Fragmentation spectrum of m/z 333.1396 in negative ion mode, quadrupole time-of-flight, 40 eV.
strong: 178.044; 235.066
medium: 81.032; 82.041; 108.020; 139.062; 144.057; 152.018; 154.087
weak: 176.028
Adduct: [M-H]-
Formula: C16H22N4O2S
Groups: amide; thiophene; pyrazole
Smiles: CC(C)(C)CC(=O)NCC(=O)Nc1ccnn1Cc1ccsc1
